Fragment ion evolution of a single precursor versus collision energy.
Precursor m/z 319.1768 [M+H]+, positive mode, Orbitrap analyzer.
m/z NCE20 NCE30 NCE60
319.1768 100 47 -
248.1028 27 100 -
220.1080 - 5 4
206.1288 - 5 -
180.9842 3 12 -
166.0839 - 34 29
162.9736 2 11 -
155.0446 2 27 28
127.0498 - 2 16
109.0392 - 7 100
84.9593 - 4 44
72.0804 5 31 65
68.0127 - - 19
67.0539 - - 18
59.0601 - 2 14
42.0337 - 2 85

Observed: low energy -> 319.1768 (C16H23N4O3+) base peak; high energy -> 109.0392 (C5H5N2O+) base peak.
{"formula": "C16H22N4O3", "smiles": "COc1cc(C(=O)N2CCCC(C(=O)N3CCCC3)C2)ncn1"}
